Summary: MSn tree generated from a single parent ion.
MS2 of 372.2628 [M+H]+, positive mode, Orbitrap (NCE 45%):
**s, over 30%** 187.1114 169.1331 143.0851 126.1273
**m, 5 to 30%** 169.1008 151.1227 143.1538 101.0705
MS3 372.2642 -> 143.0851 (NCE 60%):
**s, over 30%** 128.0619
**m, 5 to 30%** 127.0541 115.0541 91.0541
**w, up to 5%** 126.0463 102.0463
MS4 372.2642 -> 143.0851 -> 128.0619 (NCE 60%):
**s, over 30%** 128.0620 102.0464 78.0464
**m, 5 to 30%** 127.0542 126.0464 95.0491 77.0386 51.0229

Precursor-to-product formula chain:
C22H34N3O2+ -(C11H23N3O2)-> C11H11+ -(CH3)-> C10H8+
Proposed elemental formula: C22H33N3O2
Canonical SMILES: CC(CN1CCCCC1)NC(=O)NC1c2ccccc2CC12CCOCC2
